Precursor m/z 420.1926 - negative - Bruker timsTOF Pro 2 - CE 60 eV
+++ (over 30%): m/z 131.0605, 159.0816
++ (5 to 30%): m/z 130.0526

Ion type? [M+HCOO]-. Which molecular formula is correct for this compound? C23H25N3O2. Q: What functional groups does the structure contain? amide, benzene ring, imidazole. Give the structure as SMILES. CCn1c(CCNC(=O)C2CC23CCOc2ccccc23)nc2ccccc21.
